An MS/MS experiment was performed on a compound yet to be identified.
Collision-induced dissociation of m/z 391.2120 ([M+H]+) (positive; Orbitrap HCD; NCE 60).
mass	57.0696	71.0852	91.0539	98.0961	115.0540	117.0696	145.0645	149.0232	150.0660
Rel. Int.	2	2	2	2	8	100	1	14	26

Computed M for [M+H]+: 391.2120 - 1.0073 = 390.2047
Candidate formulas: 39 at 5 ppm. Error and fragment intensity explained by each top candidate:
C18H27ClN8 0.0 ppm, 91%
C18H26F4N4O +1.2 ppm, 91%
C13H24F2N10O2 -1.2 ppm, 91%
C23H26N4O2 -2.2 ppm, 91%
Coverage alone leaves C23H26N4O2 and C18H27ClN8 tied. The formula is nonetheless C23H26N4O2 (-2.2 ppm, RDBE 13).
Major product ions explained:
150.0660 C7H8N3O+, loss of C16H19NO
117.0696 C9H9+, loss of C14H18N4O2
115.0540 C9H7+, loss of C14H20N4O2
These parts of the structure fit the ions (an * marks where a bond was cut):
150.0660 *Oc1ccc2nc(C)cn2n1
117.0696 *C1(c2ccccc2)CC1
115.0540 *C1(c2ccccc2)CC1
Best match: Cc1cn2nc(OCC3CCN(C(=O)C4(c5ccccc5)CC4)CC3)ccc2n1 [C23H26N4O2]
